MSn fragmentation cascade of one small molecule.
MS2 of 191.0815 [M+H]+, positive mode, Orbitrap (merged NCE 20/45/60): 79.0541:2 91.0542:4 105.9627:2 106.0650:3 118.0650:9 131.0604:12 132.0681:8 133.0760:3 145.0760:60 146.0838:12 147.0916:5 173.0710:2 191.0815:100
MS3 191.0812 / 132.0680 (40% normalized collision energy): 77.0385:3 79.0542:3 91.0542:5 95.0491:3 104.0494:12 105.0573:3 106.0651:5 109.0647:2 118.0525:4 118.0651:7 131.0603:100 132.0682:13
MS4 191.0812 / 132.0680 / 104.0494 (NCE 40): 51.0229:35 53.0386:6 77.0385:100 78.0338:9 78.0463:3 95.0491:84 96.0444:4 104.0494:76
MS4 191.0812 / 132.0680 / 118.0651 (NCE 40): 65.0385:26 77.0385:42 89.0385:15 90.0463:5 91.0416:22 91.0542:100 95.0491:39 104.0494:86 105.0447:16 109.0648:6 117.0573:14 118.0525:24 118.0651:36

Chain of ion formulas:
C10H11N2O2+, minus C2H3O2 gives C8H8N2+, minus CH2N gives C7H6N+
C10H11N2O2+, minus C2H3O2 gives C8H8N2+, minus N gives C8H8N+
Molecular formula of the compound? C10H10N2O2
Which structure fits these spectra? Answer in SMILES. Cc1ccc2ncn(CC(=O)O)c2c1
